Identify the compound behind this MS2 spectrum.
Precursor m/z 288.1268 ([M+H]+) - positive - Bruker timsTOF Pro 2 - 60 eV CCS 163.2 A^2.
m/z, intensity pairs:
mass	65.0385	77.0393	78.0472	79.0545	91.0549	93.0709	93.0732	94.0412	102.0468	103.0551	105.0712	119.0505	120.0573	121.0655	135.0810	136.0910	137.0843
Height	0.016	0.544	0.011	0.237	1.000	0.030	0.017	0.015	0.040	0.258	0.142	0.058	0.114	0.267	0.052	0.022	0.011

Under [M+H]+, neutral M equals 288.1268 - 1.0073 = 287.1195 Da.
Mass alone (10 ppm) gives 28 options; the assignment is C13H21NO4S, error +1.4 ppm, RDBE 4.
Identify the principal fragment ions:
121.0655 C8H9O+, loss of C5H13NO3S
120.0573 C8H8O+, loss of C5H14NO3S
119.0505 C8H7O+, loss of C5H15NO3S
105.0712 C8H9+, loss of C5H13NO4S
103.0551 C8H7+, loss of C5H15NO4S
91.0549 C7H7+, loss of C6H15NO4S
77.0393 C6H5+, loss of C7H17NO4S; phenyl
Cleavage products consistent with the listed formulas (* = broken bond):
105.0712 *c1cc(*)c(C)cc1C
103.0551 *c1cc(*)c(C)cc1C
Answer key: N-(1-hydroxybutan-2-yl)-5-methoxy-2,4-dimethylbenzene-1-sulfonamide (C13H21NO4S); SMILES CCC(CO)NS(=O)(=O)c1cc(OC)c(C)cc1C
